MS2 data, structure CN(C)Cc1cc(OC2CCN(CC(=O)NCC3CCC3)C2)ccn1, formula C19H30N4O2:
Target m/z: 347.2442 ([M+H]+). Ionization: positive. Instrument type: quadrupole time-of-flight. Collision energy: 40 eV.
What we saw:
82.065 (999, C5H8N+), 84.081 (107, C5H10N+), 153.103 (204, C8H13N2O+), 195.150 (506, C11H19N2O+)
